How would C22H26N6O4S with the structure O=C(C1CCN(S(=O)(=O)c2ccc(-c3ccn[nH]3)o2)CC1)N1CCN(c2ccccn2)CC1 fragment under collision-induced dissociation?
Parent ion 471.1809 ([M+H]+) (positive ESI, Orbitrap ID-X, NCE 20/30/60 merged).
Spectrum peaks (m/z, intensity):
Strong (> 30 %): 82.0649,121.0759,149.0345,164.1181,197.0016,337.1323,471.1799. Medium (5–30 %): 105.0445,147.0915,226.0281,226.0643,257.1758,280.0749,308.0696. Weak (≤ 5 %): 162.1025,273.1709.
